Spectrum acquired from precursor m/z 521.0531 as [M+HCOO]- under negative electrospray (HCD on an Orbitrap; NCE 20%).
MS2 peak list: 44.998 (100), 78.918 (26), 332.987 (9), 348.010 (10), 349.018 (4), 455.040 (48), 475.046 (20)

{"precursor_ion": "C23H20BrF2N2O5-", "diagnostic_ions": "78.918 = bromide", "formula": "C22H19BrF2N2O3", "rdbe": "13", "groups": "amide, benzene ring, pyridine, aryl fluoride, aryl bromide", "smiles": "CNC(=O)c1ccc(C)c(-n2c(C)cc(OCc3ccc(F)cc3F)c(Br)c2=O)c1"}
